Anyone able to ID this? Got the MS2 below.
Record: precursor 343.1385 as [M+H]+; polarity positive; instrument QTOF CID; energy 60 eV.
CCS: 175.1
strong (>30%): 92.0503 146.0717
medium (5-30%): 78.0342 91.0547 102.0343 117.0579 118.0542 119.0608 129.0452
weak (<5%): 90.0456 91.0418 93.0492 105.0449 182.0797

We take [M+H]+, so the intact neutral weighs 343.1385 - 1.0073 = 342.1312 Da.
Mass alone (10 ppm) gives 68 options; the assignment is C15H17F3N4O2, error +2.5 ppm, RDBE 8.
Interpretation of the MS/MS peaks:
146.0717 C8H8N3+, loss of C7H10F3NO2
129.0452 C8H5N2+, loss of C7H13F3N2O2
93.0492 C4H7F2+, loss of C11H11FN4O2
78.0342 C5H4N+, loss of C10H14F3N3O2
Annotation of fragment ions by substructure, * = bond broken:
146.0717 *Cn1nc(C)c2cccnc21
Confirmed: Cc1nn(CC(=O)N2CCOC(C(F)(F)F)C2C)c2ncccc12 (C15H17F3N4O2).
